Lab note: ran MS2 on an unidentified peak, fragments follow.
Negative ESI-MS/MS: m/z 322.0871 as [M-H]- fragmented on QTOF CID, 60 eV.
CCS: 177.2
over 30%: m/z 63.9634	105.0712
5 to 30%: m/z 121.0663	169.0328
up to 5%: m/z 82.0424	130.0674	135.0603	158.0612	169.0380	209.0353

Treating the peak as [M-H]- leaves a neutral of 322.0871 + 1.0073 = 323.0944 Da.
At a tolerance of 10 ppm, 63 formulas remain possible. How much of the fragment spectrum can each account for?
C14H17N3O4S +1.2 ppm, 99%
C11H18FN3O5S -2.3 ppm, 97%
C9H18ClN7O2S +3.9 ppm, 99%
Tie-break: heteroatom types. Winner C14H17N3O4S (+1.2 ppm, RDBE 8); runner-up C9H18ClN7O2S needs more element kinds.
Given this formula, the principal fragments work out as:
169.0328 C8H9O2S-, loss of C6H7N3O2
105.0712 C8H9-, loss of C6H7N3O4S
63.9634 O2S-, loss of C14H16N3O2
Cleavage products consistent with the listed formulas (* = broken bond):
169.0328 *S(=O)(=O)c1cc(C)ccc1C
105.0712 *c1cc(C)ccc1C
Taken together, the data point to CCOC(=O)c1cc(NS(=O)(=O)c2cc(C)ccc2C)[nH]n1 (C14H17N3O4S).
